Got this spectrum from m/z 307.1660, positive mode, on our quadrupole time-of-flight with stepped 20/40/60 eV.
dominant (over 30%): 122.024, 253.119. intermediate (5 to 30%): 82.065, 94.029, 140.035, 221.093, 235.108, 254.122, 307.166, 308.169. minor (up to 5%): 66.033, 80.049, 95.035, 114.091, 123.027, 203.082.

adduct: [M+H]+
formula: C16H22N2O4
groups: amide, alcohol, methoxy, pyridine, pyrrolidine
smiles: COC1CC(CO)N(C(=O)c2ccnc(OC3CCC3)c2)C1
